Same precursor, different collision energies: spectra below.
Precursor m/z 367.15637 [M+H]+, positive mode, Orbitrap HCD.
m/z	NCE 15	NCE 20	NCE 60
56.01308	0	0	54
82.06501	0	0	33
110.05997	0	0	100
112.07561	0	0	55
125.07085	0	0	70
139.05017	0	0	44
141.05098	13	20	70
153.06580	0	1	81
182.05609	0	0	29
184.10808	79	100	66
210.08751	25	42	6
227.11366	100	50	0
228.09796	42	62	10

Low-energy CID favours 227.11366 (C9H15N4O3+), whereas high-energy CID favours 110.05997 (C6H8NO+).
1. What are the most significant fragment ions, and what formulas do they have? 227.11366 C9H15N4O3+; 210.08751 C9H12N3O3+; 184.10808 C8H14N3O2+; 182.05609 C7H8N3O3+; 153.06580 C7H9N2O2+; 141.05098 C8H7F2+; 139.05017 C6H7N2O2+; 125.07085 C6H9N2O+
2. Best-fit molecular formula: C17H20F2N4O3
3. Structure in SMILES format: CC(NC(=O)N1CCC2(CC1)NC(=O)N(C)C2=O)c1cccc(F)c1F
